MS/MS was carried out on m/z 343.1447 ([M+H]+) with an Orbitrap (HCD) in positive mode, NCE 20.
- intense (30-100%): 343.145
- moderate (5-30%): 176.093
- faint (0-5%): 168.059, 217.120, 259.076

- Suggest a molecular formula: C15H18N8S
- Major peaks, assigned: 176.093 C8H10N5+
- In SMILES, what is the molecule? Cn1cnc2c(N3CCN(c4nc(C5CC5)ns4)CC3)ncnc21
- Best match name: 6-[4-(3-cyclopropyl-1,2,4-thiadiazol-5-yl)piperazin-1-yl]-9-methyl-9H-purine
